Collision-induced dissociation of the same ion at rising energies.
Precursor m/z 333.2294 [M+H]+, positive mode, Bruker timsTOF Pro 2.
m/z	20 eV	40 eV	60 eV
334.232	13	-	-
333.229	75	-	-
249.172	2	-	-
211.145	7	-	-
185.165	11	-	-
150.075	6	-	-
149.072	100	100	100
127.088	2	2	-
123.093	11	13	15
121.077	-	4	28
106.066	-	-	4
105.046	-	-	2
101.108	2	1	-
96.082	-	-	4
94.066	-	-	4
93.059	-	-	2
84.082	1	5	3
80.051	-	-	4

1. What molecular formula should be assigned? C18H28N4O2
2. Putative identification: 1-(2,6-dimethylpyridin-3-yl)-3-[1-(3-methylbutanoyl)piperidin-4-yl]urea
3. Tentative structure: Cc1ccc(NC(=O)NC2CCN(C(=O)CC(C)C)CC2)c(C)n1
